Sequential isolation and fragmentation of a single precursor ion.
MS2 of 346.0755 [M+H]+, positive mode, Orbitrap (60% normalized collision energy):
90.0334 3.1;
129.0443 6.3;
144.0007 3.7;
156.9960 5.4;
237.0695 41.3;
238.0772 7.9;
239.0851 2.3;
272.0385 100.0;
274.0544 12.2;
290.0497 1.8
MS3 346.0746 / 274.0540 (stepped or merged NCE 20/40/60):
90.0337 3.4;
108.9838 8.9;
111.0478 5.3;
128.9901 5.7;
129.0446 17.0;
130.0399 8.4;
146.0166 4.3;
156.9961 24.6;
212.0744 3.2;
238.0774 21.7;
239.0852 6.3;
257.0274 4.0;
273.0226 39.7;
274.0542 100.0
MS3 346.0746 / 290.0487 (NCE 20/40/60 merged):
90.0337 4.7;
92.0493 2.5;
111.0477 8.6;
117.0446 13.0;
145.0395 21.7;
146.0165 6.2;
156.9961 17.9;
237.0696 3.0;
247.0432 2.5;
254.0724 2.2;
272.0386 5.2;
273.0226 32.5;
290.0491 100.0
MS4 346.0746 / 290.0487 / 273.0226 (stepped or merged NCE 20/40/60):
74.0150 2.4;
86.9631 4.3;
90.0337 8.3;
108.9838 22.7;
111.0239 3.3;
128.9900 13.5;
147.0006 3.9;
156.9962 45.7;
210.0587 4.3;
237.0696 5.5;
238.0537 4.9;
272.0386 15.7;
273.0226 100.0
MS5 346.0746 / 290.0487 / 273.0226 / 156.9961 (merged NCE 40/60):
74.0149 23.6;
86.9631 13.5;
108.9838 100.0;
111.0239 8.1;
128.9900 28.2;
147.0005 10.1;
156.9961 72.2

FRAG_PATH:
C17H14ClFN3O2+, minus C3H4O2 gives C14H10ClFN3+
C17H14ClFN3O2+, minus C3H4O gives C14H10ClFN3O+, minus H3N gives C14H7ClFN2O+
{"formula": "C17H13ClFN3O2", "smiles": "CCOC(=O)c1nc(Nc2ccc(F)c(Cl)c2)c2ccccc2n1"}
